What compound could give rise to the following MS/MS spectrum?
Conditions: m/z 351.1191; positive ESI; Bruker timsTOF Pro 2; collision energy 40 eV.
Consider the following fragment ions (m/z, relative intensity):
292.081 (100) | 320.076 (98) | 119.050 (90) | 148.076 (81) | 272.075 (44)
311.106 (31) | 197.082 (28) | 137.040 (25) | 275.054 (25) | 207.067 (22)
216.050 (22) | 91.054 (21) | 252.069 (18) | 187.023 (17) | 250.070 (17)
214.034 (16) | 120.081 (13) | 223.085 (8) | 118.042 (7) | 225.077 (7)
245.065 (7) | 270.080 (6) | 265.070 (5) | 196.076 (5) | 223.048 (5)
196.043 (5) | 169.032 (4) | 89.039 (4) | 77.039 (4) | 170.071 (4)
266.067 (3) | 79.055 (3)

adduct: [M+H]+
formula: C15H13F3N6O
rdbe: 11
smiles: CNC(=O)c1cccc(CNc2nc(C(F)(F)F)nc3[nH]cnc23)c1
